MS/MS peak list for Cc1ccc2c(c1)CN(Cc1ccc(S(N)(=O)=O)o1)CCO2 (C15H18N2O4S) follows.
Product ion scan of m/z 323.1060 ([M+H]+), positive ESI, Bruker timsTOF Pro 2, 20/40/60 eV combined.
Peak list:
79.0185 3
91.0550 2
96.0453 65
97.0312 27
119.0864 4
121.0657 8
122.0613 13
147.0817 9
149.0968 3
160.0070 80
162.0921 12
164.1076 46
201.0334 5
203.0494 6
213.0916 3
242.1187 36
244.1339 5
323.1066 100
Ion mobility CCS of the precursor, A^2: 174.3
